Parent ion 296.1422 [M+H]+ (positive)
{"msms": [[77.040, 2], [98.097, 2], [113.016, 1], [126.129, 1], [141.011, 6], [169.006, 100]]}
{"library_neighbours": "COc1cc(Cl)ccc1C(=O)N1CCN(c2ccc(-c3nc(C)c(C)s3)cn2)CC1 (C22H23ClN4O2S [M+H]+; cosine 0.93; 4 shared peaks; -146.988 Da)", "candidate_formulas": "C12H15F2N7 (-2.6 ppm), C16H22ClNO2 (+3.4 ppm), C12H26NO3PS (-7.4 ppm), C8H19FN7O2P (+9.3 ppm); 24 CHNOPSFCl formulas within 10 ppm", "formula": "C16H22ClNO2", "smiles": "CCC1CCCCCN1Cc1cc(C(=O)O)ccc1Cl", "name": "4-chloro-3-[(2-ethylazepan-1-yl)methyl]benzoic acid", "instrument": "Bruker timsTOF Pro 2", "collision_energy": "40 eV", "ccs": "167.1"}
